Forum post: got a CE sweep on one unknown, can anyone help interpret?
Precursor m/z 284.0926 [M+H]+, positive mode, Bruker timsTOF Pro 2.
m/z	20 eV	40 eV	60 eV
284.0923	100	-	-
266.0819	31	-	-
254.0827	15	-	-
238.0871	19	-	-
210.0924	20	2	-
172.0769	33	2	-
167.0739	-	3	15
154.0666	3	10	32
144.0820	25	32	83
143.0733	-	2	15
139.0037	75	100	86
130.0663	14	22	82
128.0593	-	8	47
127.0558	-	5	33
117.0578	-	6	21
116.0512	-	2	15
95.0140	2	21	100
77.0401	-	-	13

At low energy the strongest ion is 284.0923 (C16H14NO4+), but at high energy 95.0140 (C5H3O2+) outgrows it.
- Assign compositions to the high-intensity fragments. 266.0819 C16H12NO3+, 254.0827 C15H12NO3+, 238.0871 C15H12NO2+, 210.0924 C14H12NO+, 172.0769 C11H10NO+, 167.0739 C12H9N+, 154.0666 C11H8N+, 144.0820 C10H10N+
- Predicted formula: C16H13NO4
- Structure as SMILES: C(=O)(O)c1ccc(C(=O)N2CC3(CC3)c3ccccc32)o1
